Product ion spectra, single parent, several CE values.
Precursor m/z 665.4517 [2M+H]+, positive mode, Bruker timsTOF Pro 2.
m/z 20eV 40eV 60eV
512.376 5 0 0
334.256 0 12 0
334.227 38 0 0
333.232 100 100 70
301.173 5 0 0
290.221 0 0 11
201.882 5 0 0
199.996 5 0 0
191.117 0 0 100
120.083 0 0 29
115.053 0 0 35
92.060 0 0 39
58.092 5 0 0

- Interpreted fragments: 290.221 C17H28N3O+, 191.117 C11H15N2O+, 120.083 C8H10N+, 115.053 C9H7+, 92.060 C7H8+
- Suggest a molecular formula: C18H28N4O2
- SMILES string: CC(NC(N)=O)C(=O)NCc1ccc(CN2CCCCCC2)cc1
